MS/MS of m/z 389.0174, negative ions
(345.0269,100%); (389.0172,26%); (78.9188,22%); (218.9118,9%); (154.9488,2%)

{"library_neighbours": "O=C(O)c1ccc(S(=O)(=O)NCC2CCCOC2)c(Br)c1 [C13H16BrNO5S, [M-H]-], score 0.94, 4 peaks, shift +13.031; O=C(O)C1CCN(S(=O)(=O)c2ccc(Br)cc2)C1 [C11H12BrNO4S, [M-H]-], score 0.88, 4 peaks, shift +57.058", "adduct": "[M-H]-", "formula": "C14H19BrN2O4S", "fragments": "345.0269 C13H18BrN2O2S-; 218.9118 C6H4BrO2S-; 78.9188 Br-", "diagnostic_ions": "78.9188 = bromide", "rdbe": "6", "smiles": "c1(Br)cc(C(=O)O)ccc1S(=O)(=O)NCCN1CCCCC1", "instrument": "Bruker timsTOF Pro 2", "collision_energy": "stepped 20/40/60 eV", "ccs": "180.4"}
